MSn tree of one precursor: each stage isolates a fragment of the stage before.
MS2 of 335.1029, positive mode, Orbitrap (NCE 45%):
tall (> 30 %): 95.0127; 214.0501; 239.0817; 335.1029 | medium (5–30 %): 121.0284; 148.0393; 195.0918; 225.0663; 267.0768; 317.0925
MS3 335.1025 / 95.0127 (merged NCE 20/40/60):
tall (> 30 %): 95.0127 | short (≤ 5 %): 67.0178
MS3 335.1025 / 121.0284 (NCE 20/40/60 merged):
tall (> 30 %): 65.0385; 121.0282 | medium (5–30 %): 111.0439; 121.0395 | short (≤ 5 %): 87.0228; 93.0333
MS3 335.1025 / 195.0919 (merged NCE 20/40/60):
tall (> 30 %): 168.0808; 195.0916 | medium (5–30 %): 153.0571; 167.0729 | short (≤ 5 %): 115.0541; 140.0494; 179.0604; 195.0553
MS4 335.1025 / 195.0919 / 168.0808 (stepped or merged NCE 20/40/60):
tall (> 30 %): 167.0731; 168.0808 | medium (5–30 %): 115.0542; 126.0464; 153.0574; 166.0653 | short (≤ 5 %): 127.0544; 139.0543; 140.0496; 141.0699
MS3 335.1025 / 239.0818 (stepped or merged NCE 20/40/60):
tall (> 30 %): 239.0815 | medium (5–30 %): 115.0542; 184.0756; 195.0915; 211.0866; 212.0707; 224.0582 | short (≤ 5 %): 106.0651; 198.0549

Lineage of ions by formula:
C19H15N2O4+, minus C14H12N2O2 gives C5H3O2+
C19H15N2O4+, minus C12H10N2O2 gives C7H5O2+
C19H15N2O4+, minus C6H4O4 gives C13H11N2+, minus CHN gives C12H10N+
C19H15N2O4+, minus C5H4O2 gives C14H11N2O2+
1. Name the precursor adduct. [M+H]+
2. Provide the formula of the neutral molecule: C19H14N2O4
3. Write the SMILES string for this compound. O=C(Nc1ccc2c(c1)C(=O)N(C)c1ccccc1O2)c1ccco1
